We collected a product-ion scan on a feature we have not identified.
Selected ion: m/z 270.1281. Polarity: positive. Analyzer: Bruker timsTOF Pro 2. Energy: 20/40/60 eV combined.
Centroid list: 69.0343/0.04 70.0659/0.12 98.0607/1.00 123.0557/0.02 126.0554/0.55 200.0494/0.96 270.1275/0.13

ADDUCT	[M+H]+
DIAGNOSTIC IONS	70.0659 = pyrrolinium (proline/pyrrolidine immonium)
FORMULA	C12H19N3O2S
RDBE	5
GROUPS	lactam, thioether
SMILES	CC(C)C(C)Sc1nnc(CN2CCCC2=O)o1
